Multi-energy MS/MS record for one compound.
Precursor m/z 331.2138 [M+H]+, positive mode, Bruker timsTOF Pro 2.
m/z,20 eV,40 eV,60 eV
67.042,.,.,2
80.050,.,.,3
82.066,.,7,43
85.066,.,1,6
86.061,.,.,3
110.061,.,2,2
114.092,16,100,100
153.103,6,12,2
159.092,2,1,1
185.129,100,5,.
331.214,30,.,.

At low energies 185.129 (C9H17N2O2+) dominates the spectrum; 114.092 (C6H12NO+) does so at high energies.
FRAGMENTS: 185.129 C9H17N2O2+, 153.103 C8H13N2O+, 114.092 C6H12NO+, 82.066 C5H8N+
FORMULA: C18H26N4O2
SMILES: CNC(=O)C1(COC)CCCN1CCc1nc2ccccc2n1C
